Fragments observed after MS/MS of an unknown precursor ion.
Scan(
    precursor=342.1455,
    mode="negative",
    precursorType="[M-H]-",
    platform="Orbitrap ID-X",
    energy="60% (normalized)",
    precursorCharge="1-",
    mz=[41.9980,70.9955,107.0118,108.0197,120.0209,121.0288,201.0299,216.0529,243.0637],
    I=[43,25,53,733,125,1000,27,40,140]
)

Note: [M-H]- assumed; M = 342.1455 + 1.0073 = 343.1528 Da.
Mass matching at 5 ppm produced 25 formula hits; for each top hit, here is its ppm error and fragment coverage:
C13H22ClN7O2 +1.2 ppm, 99%
C18H21N3O4 -1.3 ppm, 99%
C12H22N7O3P +1.8 ppm, 98%
C11H18FN9O3 +3.2 ppm, 98%
Tied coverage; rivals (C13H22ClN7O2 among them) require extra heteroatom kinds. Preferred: C18H21N3O4, -1.3 ppm, RDBE 10.
Taking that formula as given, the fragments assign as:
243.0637 C12H9N3O3-, loss of C6H11O
121.0288 C7H5O2-, loss of C11H15N3O2
108.0197 C4H2N3O-, loss of C14H18O3
107.0118 C4HN3O-, loss of C14H19O3
41.9980 CNO-, loss of C17H20N2O3; cyanate
Annotation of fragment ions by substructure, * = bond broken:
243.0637 *n1cc(NC(=O)c2ccc(C(=O)OC)cc2)cn1
121.0288 *OC(=O)c1ccc(*)cc1
108.0197 *C(=O)Nc1cnn(*)c1
107.0118 *C(=O)Nc1cnn(*)c1
Match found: C18H21N3O4 / COC(=O)c1ccc(C(=O)Nc2cnn(CC3CCCCO3)c2)cc1
